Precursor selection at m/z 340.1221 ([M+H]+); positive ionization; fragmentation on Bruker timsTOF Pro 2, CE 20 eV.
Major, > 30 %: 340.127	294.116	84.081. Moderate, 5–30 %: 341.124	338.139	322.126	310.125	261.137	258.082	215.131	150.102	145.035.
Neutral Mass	339.1140
Candidate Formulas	C16H19ClFN3O2 (-0.5 ppm), C16H21NO5S (+2.3 ppm), C13H20ClF2N3O3 (-3.8 ppm), C13H25NO5S2 (-7.6 ppm), C9H21F4N5S2 (-7.7 ppm); 64 CHNOPSFCl formulas within 10 ppm
Formula	C16H21NO5S
Precursor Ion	C16H22NO5S+
Fragments	294.116 C15H20NO3S+, 261.137 C15H19NO3+, 215.131 C14H17NO+, 84.081 C5H10N+
Neutral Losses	CH2O2 (formic acid (or H2O + CO)) to 294.116
Groups	carboxylic acid, amide, sulfone, benzene ring, pyrrolidine
Smiles	C1CC(C)(C(=O)O)CN1C(=O)C(Cc1ccccc1)S(C)(=O)=O
Name	1-(2-methanesulfonyl-3-phenylpropanoyl)-3-methylpyrrolidine-3-carboxylic acid
